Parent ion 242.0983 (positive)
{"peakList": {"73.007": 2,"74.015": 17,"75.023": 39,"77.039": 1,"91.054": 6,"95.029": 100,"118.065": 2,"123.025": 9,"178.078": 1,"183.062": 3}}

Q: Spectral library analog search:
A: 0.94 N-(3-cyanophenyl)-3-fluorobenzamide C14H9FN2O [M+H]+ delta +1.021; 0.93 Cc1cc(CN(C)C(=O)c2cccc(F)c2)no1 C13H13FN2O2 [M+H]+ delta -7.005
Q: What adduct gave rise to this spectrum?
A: [M+H-CH3OH]+
Q: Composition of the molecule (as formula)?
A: C16H16FNO2
Q: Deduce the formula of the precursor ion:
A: C15H13FNO+
Q: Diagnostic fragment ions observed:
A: 91.054 = benzyl/tropylium
Q: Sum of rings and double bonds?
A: 9
Q: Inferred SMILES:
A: COCc1cccc(CNC(=O)c2ccc(F)cc2)c1
Q: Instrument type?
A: Bruker timsTOF Pro 2
Q: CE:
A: 60 eV
Q: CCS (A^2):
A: 150.6
